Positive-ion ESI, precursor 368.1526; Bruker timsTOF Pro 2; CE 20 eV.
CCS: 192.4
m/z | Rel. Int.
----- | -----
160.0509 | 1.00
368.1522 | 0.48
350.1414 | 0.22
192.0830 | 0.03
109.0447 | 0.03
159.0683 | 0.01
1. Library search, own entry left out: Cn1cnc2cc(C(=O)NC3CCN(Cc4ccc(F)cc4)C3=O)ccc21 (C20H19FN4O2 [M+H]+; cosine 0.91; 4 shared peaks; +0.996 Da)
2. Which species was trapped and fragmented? [M+H]+
3. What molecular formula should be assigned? C19H18FN5O2
4. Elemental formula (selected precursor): C19H19FN5O2+
5. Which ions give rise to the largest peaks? 350.1414 C19H17FN5O+, 192.0830 C11H11FNO+, 160.0509 C8H6N3O+
6. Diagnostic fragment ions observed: 109.0447 = fluorobenzyl
7. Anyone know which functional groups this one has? amide; lactam; benzene ring; pyridine; imidazole; aryl fluoride
8. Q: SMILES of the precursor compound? Cn1cnc2cc(C(=O)NC3CCN(Cc4ccc(F)cc4)C3=O)cnc21
